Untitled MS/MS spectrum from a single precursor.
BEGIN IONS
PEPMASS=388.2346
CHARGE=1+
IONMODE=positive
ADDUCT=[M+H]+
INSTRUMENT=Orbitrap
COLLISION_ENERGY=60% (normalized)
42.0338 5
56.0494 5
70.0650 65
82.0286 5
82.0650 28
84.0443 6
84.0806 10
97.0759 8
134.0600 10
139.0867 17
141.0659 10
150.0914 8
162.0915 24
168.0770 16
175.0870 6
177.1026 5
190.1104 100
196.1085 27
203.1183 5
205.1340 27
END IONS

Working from [M+H]+: M = 388.2346 - 1.0073 = 387.2273 Da.
Mass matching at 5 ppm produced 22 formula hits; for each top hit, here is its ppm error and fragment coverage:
C20H29N5O3 +0.7 ppm, 100%
C17H30FN5O4 -2.2 ppm, 97%
C15H30ClN9O +2.9 ppm, 95%
C14H30N9O2P +3.4 ppm, 100%
C18H34N3O4P -3.5 ppm, 97%
Parsimony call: C20H29N5O3 (+0.7 ppm, RDBE 9) beats C14H30N9O2P, which covers the fragments equally but needs more heteroatom kinds.
Main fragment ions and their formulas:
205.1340 C12H17N2O+, loss of C8H13N3O2
196.1085 C9H14N3O2+, loss of C11H16N2O
190.1104 C11H14N2O+, loss of C9H16N3O2
168.0770 C7H10N3O2+, loss of C13H20N2O
162.0915 C10H12NO+, loss of C10H18N4O2
141.0659 C6H9N2O2+, loss of C14H21N3O
84.0806 C5H10N+, loss of C15H20N4O3
82.0650 C5H8N+, loss of C15H22N4O3
70.0650 C4H8N+, loss of C16H22N4O3
Suggested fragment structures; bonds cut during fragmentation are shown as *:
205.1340 *CN1CCN(c2ccccc2OC)CC1
196.1085 *CCCNc1cc(=O)n(C)c(=O)n1C
190.1104 *N1CCN(c2ccccc2OC)CC1
168.0770 *CNc1cc(=O)n(C)c(=O)n1C
To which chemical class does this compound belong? Piperazines
The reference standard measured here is urapidil, C20H29N5O3, COc1ccccc1N1CCN(CCCNc2cc(=O)n(C)c(=O)n2C)CC1.
